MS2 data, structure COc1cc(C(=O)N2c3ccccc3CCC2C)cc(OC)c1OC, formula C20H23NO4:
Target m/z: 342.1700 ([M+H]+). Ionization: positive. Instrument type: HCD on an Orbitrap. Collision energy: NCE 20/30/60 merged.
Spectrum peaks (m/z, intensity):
342.1695;79(C20H24NO4+)  195.0650;100(C10H11O4+)  174.0912;27(C11H12NO+)  167.0701;6(C9H11O3+)  152.0465;16(C8H8O3+)  146.0961;7(C10H12N+)  146.0598;14(C9H8NO+)  139.0751;11(C8H11O2+)  132.0441;38(C8H6NO+)  124.0516;7(C7H8O2+)  118.0648;6(C8H8N+)  79.0540;6(C6H7+).
